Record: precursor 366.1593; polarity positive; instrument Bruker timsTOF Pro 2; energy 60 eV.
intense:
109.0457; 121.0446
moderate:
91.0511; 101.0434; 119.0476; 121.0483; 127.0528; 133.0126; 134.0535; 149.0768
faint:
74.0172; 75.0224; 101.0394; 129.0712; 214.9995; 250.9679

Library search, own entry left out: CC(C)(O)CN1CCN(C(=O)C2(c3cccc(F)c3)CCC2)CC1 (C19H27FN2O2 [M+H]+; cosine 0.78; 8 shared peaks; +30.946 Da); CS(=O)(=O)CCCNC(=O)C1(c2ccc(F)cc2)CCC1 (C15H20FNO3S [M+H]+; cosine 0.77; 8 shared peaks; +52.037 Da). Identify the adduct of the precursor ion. [M+Na]+. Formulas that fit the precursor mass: C19H22FN3O2 (+1.4 ppm), C11H29N5O3S2 (-3.2 ppm), C14H25N5O3S (+6.6 ppm), C16H26FN3O2S (-8.4 ppm); 44 CHNOPSFCl formulas within 10 ppm. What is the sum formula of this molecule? C19H22FN3O2. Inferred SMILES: CC(=O)N1CCCC(c2nc(C3(c4ccc(F)cc4)CCC3)no2)C1.
